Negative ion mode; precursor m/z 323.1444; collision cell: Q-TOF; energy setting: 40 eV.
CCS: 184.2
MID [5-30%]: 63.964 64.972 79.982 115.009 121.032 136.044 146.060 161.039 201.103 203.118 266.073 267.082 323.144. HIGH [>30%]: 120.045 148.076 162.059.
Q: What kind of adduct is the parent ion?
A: [M-H]-
Q: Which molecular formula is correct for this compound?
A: C16H24N2O3S
Q: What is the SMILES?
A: c1cccc(C(=O)N2CCC(NS(=O)(=O)CCCC)CC2)c1
